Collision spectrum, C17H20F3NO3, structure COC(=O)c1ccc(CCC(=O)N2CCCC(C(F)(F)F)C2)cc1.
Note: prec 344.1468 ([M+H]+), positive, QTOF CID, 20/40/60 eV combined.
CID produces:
344.1477 100
312.1214 92
131.0496 41
121.0653 16
154.0847 15
152.0687 15
103.0547 12
149.0605 12
105.0704 8
91.0545 7
77.0386 4
133.0655 4
163.0761 3
300.1587 3
147.0814 3
126.0919 2
117.0515 2
Ion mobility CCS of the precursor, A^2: 178.1
